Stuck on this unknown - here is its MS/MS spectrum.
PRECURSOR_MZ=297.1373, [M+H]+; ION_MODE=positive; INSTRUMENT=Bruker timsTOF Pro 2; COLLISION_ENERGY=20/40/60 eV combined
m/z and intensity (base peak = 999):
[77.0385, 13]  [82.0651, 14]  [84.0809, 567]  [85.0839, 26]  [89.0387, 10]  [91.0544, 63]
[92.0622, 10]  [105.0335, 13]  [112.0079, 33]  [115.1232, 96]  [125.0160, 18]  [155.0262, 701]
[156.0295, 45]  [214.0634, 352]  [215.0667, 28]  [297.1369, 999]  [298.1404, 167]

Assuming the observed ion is [M+H]+, M is 297.1373 - 1.0073 = 296.1300 Da.
Only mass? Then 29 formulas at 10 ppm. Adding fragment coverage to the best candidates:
C10H18F2N4O4 +1.4 ppm, 83%
C15H21ClN2O2 +2.9 ppm, 87%
C14H21N2O3P +3.5 ppm, 87%
Candidates C15H21ClN2O2 and C14H21N2O3P share identical fragment coverage; final call C15H21ClN2O2 (+2.9 ppm, RDBE 6).
Reading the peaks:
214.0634 C10H13ClNO2+, loss of C5H9N
155.0262 C8H8ClO+, loss of C7H14N2O
115.1232 C6H15N2+, loss of C9H7ClO2
91.0544 C7H7+, loss of C8H15ClN2O2; benzyl/tropylium
84.0809 C5H10N+, loss of C10H12ClNO2; tetrahydropyridinium (piperidine type)
Spectrum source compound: COc1ccc(CC(=O)N(C)C2CCNCC2)c(Cl)c1, C15H21ClN2O2.
